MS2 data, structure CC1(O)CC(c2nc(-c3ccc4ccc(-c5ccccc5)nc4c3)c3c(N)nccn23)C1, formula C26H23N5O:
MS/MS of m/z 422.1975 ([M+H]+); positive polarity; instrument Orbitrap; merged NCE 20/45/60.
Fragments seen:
m/z (Th),relative abundance
294.1034,0.08
310.1221,0.13
311.1296,0.46
337.1416,0.04
364.1556,0.70
387.1607,0.07
404.1873,0.28
422.1977,1.00
